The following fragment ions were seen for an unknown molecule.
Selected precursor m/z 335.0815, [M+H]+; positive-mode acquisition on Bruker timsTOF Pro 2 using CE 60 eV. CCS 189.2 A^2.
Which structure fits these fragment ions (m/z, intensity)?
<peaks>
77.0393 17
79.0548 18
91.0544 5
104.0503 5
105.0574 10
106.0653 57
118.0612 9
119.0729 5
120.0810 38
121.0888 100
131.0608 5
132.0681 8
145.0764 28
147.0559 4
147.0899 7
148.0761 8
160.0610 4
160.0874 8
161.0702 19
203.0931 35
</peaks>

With [M+H]+ as the ion type, we get M = 335.0815 - 1.0073 = 334.0742.
Mass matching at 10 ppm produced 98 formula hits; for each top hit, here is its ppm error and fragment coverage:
C13H12FN6O2P -0.3 ppm, 100%
C14H14N4O4S +1.9 ppm, 100%
C9H9F3N8O3 -2.2 ppm, 100%
While C14H14N4O4S and C9H9F3N8O3 explain an equal share of the peaks, the assignment goes to C14H14N4O4S (+1.9 ppm, RDBE 10).
Fragment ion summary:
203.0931 C10H11N4O+, loss of C4H4O3S
121.0888 C8H11N+, loss of C6H4N3O4S
120.0810 C8H10N+, loss of C6H5N3O4S
106.0653 C7H8N+, loss of C7H7N3O4S
79.0548 C6H7+, loss of C8H8N4O4S
Fragment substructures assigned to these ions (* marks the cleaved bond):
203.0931 *Nc1nnc(-c2cccc(N(C)C)c2)o1
121.0888 *c1cccc(N(C)C)c1
120.0810 *c1cccc(N(C)C)c1
79.0548 *c1cccc(*)c1
It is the C14H14N4O4S compound drawn as CN(C)c1cccc(-c2nnc(NS(=O)(=O)c3ccoc3)o2)c1.
